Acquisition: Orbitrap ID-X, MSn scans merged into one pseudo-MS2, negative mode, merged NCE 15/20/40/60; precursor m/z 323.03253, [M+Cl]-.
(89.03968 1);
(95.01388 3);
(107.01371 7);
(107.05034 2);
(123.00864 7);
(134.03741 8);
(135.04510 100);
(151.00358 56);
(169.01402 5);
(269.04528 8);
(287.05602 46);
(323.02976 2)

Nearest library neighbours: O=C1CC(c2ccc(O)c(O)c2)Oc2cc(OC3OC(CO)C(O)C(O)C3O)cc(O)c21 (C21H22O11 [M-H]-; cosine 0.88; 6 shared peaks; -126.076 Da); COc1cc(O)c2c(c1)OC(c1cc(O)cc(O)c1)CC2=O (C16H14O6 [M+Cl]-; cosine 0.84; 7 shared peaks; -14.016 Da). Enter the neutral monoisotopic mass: 288.0634. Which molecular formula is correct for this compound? C15H12O6. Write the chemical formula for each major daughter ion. 287.05602 C15H11O6-, 151.00358 C7H3O4-, 135.04510 C8H7O2-. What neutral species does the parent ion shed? ClH (hydrogen chloride) to 287.05602. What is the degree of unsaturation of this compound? 10. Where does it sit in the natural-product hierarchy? Shikimates and Phenylpropanoids / Flavonoids. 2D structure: c1cc(O)c(O)c2c1C(=O)CC(c1ccc(O)c(O)c1)O2. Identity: Isookanin.
